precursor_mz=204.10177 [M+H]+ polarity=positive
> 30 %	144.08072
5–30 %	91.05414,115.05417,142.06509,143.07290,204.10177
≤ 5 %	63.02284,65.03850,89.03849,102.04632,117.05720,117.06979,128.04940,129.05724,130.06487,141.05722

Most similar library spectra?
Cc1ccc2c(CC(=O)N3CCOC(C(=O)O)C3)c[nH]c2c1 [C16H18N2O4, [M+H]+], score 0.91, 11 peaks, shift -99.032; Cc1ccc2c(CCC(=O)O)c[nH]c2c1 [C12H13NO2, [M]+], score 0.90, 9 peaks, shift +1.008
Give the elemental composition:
C12H13NO2
Write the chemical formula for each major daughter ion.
144.08072 C10H10N+, 143.07290 C10H9N+, 115.05417 C9H7+
Which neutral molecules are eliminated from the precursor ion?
C2H4O2 (acetic acid) to 144.08072
Identify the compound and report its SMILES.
Cc1ccc2c(ccn2CCC(=O)O)c1
MS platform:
Orbitrap ID-X, MSn scans merged into one pseudo-MS2
Collision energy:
NCE 20/30/40/60 merged
